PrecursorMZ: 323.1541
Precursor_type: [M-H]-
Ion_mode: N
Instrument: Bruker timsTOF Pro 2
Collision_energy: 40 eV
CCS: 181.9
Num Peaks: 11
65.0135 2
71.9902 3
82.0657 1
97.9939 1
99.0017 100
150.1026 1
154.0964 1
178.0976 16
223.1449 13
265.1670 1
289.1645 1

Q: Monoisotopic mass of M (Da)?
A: 324.1620
Q: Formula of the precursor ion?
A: C15H23N4O2S-
Q: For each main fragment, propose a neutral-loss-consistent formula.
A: 223.1449 C12H19N2O2-, 178.0976 C9H12N3O-, 99.0017 C3H3N2S-
Q: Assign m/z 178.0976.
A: C9H12N3O-
Q: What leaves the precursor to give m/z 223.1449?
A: C3H4N2S
Q: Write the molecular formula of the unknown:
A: C15H24N4O2S
Q: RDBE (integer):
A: 6
Q: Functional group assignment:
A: amide, tertiary amine, pyrrolidine, thiazole
Q: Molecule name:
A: 4-methyl-2-{[(2S)-1-methylpyrrolidin-2-yl]formamido}-N-(1,3-thiazol-2-yl)pentanamide
Q: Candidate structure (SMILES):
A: CC(C)CC(NC(=O)C1CCCN1C)C(=O)Nc1nccs1
